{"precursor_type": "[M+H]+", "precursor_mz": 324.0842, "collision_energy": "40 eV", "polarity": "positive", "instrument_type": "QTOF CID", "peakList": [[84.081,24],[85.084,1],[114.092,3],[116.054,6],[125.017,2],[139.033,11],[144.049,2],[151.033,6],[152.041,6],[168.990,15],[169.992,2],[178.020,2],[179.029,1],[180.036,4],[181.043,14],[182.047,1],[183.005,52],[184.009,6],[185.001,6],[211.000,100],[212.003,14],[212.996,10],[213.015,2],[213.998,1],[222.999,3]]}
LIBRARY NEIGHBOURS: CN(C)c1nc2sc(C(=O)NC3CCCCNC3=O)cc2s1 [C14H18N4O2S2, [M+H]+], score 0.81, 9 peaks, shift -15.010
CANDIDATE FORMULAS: C14H17N3O2S2 (+2.2 ppm), C8H15Cl2N9O (-2.3 ppm), C11H13ClF3N5O (+2.6 ppm), C11H21ClF3NS2 (+4.1 ppm); 71 CHNOPSFCl formulas within 10 ppm
FORMULA: C14H17N3O2S2
RDBE: 8
GROUPS: lactam; thioether; thiazole; pyrimidine
SMILES: C1CCCNC(=O)C1SCc1cc(=O)n2c(C)csc2n1
